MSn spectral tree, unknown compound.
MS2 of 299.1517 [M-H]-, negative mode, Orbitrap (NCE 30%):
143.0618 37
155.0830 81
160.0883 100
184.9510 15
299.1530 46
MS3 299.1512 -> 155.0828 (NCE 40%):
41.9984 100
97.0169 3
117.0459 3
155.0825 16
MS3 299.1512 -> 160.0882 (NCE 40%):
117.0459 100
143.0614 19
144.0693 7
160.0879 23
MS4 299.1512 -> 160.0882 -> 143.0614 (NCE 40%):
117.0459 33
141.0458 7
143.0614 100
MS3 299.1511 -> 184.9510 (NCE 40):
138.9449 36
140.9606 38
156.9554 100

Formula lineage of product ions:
C16H19N4O2- -(C9H8N2)-> C7H11N2O2-
C16H19N4O2- -(C7H9NO2)-> C9H10N3- -(H3N)-> C9H7N2-
Determine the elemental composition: C16H20N4O2. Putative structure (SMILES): CC(NC(=O)C1CCN(C)C(=O)C1)c1nc2ccccc2[nH]1.
